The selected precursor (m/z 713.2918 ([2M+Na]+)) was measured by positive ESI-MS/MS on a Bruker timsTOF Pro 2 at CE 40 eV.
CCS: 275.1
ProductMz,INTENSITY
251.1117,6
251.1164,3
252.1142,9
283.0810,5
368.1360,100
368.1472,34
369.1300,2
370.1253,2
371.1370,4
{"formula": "C18H23N3O2S", "fragments": "252.1142 C10H19N3NaOS+", "rdbe": "9", "smiles": "CCC(Sc1ncc(-c2ccccc2)n1CC1CCCO1)C(N)=O", "name": "2-({1-[(oxolan-2-yl)methyl]-5-phenyl-1H-imidazol-2-yl}sulfanyl)butanamide"}
